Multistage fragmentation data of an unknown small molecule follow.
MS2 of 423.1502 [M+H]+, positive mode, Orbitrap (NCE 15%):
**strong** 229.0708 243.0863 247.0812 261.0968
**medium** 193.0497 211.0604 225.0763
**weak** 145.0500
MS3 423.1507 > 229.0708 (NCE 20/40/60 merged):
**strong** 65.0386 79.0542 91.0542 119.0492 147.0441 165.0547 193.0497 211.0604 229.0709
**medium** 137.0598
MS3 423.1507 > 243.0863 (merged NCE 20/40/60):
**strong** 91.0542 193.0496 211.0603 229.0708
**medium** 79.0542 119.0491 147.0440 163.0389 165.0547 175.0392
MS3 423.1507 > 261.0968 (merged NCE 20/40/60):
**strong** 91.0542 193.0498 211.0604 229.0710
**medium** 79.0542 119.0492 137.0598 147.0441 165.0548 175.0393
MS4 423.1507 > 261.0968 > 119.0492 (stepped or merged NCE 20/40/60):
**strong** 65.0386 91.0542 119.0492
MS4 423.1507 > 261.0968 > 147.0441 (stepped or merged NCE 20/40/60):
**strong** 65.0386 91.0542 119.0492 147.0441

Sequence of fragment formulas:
C17H27O12+ -(C7H14O6)-> C10H13O6+
C17H27O12+ -(C6H12O6)-> C11H15O6+
C17H27O12+ -(C6H10O5)-> C11H17O7+ -(C3H10O6)-> C8H7O+
C17H27O12+ -(C6H10O5)-> C11H17O7+ -(C2H10O5)-> C9H7O2+
FORMULA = C17H26O12
CLASS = Prenol lipids / Terpene glycosides
NP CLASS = Terpenoids > Monoterpenoids > Iridoids monoterpenoids
SMILES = COC(=O)C1=COC(OC2OC(CO)C(O)C(O)C2O)C2C(CO)C(O)C(O)C12
